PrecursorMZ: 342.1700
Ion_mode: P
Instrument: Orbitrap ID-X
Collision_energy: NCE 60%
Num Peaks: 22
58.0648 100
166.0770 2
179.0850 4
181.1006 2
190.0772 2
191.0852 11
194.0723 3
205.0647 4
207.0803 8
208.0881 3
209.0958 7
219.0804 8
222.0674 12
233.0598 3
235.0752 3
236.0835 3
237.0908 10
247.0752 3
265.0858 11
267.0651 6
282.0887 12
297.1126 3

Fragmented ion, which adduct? [M]+
Predicted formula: C20H24NO4+
Anything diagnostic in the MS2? 58.0648 = dimethyliminium
Q: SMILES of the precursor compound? c1cc(OC)c(O)c2c1CC1c3c(cc(OC)c(O)c3-2)CC[N+]1(C)C
Putative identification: Magnoflorine
Reported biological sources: Thalictrum minus, Phellodendron amurense, Zanthoxylum nitidum, Thalictrum simplex and 129 more
